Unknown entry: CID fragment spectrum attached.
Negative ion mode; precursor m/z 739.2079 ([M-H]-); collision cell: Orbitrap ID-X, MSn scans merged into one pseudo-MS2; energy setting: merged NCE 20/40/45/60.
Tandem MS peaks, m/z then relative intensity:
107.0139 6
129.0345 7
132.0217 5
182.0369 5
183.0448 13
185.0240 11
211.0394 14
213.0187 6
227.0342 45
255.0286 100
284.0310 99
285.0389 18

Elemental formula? C33H40O19. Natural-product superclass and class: Shikimates and Phenylpropanoids / Flavonoids / Flavonols. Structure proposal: CC1OC(OCC2OC(Oc3c(-c4ccc(O)cc4)oc4cc(O)cc(O)c4c3=O)C(OC3OC(C)C(O)C(O)C3O)C(O)C2O)C(O)C(O)C1O. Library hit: Clitorin.
